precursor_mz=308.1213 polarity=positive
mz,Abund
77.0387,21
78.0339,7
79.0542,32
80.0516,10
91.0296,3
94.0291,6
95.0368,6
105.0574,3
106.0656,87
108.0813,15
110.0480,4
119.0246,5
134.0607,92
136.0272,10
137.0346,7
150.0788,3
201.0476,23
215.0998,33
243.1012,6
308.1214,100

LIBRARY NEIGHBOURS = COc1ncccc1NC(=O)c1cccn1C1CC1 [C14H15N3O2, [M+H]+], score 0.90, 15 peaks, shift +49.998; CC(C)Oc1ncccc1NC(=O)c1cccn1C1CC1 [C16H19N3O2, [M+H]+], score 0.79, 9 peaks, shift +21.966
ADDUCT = [M+H]+
CANDIDATE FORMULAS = C15H15F2N3O2 (+2.6 ppm), C14H20ClF2NO2 (-3.4 ppm), C15H18FN3OS (-4.7 ppm), C17H22ClNS (-6.9 ppm); 36 CHNOPSFCl formulas within 10 ppm
FORMULA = C15H15F2N3O2
SMILES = O=C(Nc1cccnc1OCC(F)F)c1cccn1C1CC1
INSTRUMENT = Bruker timsTOF Pro 2
COLLISION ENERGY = stepped 20/40/60 eV
CCS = 171.2
